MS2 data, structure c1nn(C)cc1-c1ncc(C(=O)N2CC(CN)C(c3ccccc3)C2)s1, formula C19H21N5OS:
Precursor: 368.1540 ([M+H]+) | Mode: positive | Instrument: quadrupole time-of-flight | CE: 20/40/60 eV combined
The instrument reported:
**minor (<5%)** 125.0172, 137.0171, 194.0211
**moderate (5-30%)** 120.0559, 166.0437, 203.1185
**major (>30%)** 164.0284, 192.0232, 368.1543
